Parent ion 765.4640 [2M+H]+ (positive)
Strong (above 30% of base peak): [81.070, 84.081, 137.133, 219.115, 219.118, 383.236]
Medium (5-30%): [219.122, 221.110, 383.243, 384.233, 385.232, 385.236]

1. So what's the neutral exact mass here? 382.2290
2. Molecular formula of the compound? C20H34N2O3S
3. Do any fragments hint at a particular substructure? 84.081 = tetrahydropyridinium (piperidine type)
4. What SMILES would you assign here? O=C(C1CCC2CCCCC2C1)N1CCC(N2CCS(=O)(=O)CC2)CC1
5. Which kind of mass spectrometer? Bruker timsTOF Pro 2
6. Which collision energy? 60 eV
7. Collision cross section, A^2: 281.9
